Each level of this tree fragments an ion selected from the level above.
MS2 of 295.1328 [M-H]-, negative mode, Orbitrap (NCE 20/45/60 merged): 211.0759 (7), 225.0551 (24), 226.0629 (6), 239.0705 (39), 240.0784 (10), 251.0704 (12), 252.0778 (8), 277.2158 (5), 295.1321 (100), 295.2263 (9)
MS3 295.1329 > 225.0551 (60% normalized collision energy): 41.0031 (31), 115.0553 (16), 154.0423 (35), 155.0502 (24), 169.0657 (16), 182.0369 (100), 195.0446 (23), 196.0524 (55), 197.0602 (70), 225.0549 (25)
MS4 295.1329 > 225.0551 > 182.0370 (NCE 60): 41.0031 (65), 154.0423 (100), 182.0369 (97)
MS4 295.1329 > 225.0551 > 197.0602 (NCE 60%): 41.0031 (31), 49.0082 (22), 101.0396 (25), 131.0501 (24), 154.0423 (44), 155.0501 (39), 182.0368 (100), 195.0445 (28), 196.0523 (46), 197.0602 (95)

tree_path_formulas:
C19H19O3- -(C5H10)-> C14H9O3- -(C2H3O)-> C12H6O2-
C19H19O3- -(C5H10)-> C14H9O3- -(CO)-> C13H9O2-
Candidate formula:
C19H20O3
To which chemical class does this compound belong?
Organoheterocyclic compounds > Benzofurans > Dibenzofurans
Propose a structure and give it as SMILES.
CC(C)=CCc1c(O)cc2oc3cc(C)cc(O)c3c2c1C
What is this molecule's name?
3,9-dimethyl-8-(3-methylbut-2-enyl)dibenzouran-1,7-diol
